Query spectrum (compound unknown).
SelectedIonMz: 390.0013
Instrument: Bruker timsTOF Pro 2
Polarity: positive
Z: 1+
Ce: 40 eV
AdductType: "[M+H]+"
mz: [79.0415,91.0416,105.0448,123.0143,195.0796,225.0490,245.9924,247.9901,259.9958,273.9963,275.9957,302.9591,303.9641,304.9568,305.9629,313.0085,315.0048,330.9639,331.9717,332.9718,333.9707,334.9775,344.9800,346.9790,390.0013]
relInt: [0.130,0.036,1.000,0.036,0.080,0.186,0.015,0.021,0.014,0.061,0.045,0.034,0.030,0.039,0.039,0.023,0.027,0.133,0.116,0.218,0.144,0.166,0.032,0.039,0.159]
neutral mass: 388.9946
precursor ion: C15H13BrN5OS+
fragments: 344.9800 C14H10BrN4S+, 330.9639 C13H8BrN4S+, 79.0415 C5H5N+
formula: C15H12BrN5OS
rdbe: 12
smiles: NC(=O)CSc1nnc(-c2ccncc2)n1-c1ccc(Br)cc1
